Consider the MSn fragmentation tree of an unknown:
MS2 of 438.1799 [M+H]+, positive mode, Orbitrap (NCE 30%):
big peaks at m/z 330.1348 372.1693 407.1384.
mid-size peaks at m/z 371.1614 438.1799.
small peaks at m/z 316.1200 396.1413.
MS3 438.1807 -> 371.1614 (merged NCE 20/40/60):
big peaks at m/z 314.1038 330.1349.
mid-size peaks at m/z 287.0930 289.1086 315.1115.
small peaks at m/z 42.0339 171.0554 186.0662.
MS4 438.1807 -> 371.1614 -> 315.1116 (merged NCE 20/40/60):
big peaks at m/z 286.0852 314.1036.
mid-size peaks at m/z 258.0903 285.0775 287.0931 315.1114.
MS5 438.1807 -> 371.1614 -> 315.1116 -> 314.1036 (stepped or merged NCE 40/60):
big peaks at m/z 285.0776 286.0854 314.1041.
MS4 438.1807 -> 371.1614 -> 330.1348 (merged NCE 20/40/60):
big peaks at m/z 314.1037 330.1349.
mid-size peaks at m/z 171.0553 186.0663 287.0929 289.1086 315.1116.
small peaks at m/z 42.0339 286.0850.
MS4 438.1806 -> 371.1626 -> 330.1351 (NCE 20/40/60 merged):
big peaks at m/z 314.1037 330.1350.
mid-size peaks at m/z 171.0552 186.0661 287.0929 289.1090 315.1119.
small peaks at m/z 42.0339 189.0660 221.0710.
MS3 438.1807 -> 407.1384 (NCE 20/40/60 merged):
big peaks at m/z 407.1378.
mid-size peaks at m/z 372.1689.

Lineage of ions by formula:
C22H25ClN7O+ -(CH6ClN)-> C21H19N6O+ -(C3H6N)-> C18H13N5O+ -(H)-> C18H12N5O+
C22H25ClN7O+ -(CH6ClN)-> C21H19N6O+ -(C2H3N)-> C19H16N5O+
C22H25ClN7O+ -(CH5N)-> C21H20ClN6O+
{"formula": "C22H24ClN7O", "smiles": "CNC(=O)c1ccccc1Nc1nc(Nc2ccc(N3CCNCC3)cc2)ncc1Cl"}
